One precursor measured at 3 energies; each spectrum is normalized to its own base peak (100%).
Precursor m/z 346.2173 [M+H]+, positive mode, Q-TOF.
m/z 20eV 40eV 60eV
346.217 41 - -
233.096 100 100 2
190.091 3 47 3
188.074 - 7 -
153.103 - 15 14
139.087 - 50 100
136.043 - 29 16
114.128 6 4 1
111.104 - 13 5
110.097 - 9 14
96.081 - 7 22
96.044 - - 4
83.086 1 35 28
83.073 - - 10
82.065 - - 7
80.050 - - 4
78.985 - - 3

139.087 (C7H11N2O+) becomes the base peak at high energy, while 233.096 (C9H17N2O3S+) holds that role at low energy.
Question: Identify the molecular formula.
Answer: C16H31N3O3S
Question: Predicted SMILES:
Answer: CN(CC1CCCC1)C(=O)NC1CCN(CCS(C)(=O)=O)CC1
Question: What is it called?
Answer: 3-(cyclopentylmethyl)-1-[1-(2-methanesulfonylethyl)piperidin-4-yl]-3-methylurea
